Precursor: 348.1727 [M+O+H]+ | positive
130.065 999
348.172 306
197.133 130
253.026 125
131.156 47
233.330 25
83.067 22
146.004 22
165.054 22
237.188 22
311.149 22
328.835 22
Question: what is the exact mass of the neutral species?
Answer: 331.1696
Question: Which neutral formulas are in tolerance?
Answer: C9H24F2N7O2P (+2.4 ppm), C18H22FN3O2 (+2.7 ppm), C15H26ClF4N (+4.6 ppm), C21H21N3O (+6.2 ppm), C11H27F2N5S2 (+8.8 ppm); 37 CHNOPSFCl formulas within 10 ppm
Question: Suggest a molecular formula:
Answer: C18H22FN3O2
Question: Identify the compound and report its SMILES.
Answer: O=C(C1CC(F)CN1Cc1cccc2[nH]ccc12)N1CCOCC1
Question: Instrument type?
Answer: Bruker timsTOF Pro 2
Question: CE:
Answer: 20 eV
Question: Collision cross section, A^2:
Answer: 176.2
